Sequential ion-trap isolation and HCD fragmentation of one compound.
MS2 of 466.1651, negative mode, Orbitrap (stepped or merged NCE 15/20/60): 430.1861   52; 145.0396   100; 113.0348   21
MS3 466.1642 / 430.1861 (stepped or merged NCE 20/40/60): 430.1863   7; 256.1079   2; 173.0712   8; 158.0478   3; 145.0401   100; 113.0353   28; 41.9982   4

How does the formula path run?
C24H25ClN5O3-, minus ClH gives C24H24N5O3-
adduct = [M+Cl]-
formula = C24H25N5O3
smiles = c1ccc2[nH]cc(CCNC(=O)C(C)NC(=O)C(C)n3cnc4ccccc4c3=O)c2c1
name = (2S)-N-[2-(1H-indol-3-yl)ethyl]-2-[2-(4-oxoquinazolin-3-yl)propanoylamino]propanamide
